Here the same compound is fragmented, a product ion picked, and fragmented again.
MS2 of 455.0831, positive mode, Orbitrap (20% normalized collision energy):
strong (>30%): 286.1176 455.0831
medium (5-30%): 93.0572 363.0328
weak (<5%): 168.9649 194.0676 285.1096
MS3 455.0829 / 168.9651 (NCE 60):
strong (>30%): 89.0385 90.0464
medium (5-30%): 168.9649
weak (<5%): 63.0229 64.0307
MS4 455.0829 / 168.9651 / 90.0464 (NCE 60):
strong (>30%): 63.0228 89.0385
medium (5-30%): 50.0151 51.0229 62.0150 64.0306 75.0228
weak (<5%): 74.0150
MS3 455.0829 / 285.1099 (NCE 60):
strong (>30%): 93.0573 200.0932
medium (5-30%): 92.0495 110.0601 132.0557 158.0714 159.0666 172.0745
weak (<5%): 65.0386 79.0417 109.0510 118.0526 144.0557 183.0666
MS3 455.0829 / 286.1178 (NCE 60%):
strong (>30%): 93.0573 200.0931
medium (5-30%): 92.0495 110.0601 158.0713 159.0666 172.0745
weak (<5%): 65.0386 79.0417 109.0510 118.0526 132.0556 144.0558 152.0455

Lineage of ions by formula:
C20H20BrN6O2+, minus C13H14N6O2 gives C7H6Br+, minus Br gives C7H6+
C20H20BrN6O2+, minus C7H7Br gives C13H13N6O2+
C20H20BrN6O2+, minus C7H6Br gives C13H14N6O2+
Adduct: [M+H]+
Formula: C20H19BrN6O2
Smiles: Cn1c(=O)c2c(nc(NCc3cccnc3)n2Cc2cccc(Br)c2)n(C)c1=O
